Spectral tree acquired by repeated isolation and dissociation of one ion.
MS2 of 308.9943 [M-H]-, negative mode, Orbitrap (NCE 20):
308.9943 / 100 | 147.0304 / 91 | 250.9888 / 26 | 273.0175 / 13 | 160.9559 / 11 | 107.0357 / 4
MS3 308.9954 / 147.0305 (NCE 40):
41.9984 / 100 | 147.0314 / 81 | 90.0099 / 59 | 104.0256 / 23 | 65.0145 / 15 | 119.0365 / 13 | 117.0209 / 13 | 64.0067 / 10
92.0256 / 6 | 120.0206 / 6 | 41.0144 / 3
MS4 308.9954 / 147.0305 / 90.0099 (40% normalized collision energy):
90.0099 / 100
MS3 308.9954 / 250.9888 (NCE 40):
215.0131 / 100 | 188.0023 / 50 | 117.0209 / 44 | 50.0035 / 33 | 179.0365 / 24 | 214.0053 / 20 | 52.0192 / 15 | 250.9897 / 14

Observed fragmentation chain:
C12H7Cl2N4O2-, minus C6H4Cl2O gives C6H3N4O-, minus C2H3NO gives C4N3-
C12H7Cl2N4O2-, minus C2H2O2 gives C10H5Cl2N4-
{"formula": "C12H8Cl2N4O2", "smiles": "N#Cc1cn[nH]c1NC(=O)COc1ccc(Cl)cc1Cl"}
